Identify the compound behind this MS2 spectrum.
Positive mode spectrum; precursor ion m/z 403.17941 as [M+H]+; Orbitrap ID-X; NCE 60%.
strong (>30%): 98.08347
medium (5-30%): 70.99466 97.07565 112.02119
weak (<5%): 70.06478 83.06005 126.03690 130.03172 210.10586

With [M+H]+ as the ion type, we get M = 403.17941 - 1.0073 = 402.1721.
Searched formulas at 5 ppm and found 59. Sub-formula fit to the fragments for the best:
C10H24F2N10O3S -0.1 ppm, 100%
C15H27ClN8OS +1.1 ppm, 100%
C20H26N4O3S -1.1 ppm, 100%
C14H27N8O2PS +1.5 ppm, 100%
C13H26N10OS2 -2.8 ppm, 100%
C13H26N10OS2 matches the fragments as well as C20H26N4O3S; still, the formula is C20H26N4O3S (-1.1 ppm, RDBE 10).
My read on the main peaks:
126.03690 C6H8NS+, loss of C14H19N3O3
112.02119 C5H6NS+, loss of C15H21N3O3
98.08347 C5H10N2+, loss of C15H17N2O3S
97.07565 C5H9N2+, loss of C15H18N2O3S
83.06005 C4H7N2+, loss of C16H20N2O3S
Substructures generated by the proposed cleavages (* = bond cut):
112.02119 *Cc1csc(C)n1
83.06005 *N1CCN(*)CC1
Match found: C20H26N4O3S / CCOC(=O)c1ccccc1NC(=O)CN1CCN(Cc2csc(C)n2)CC1
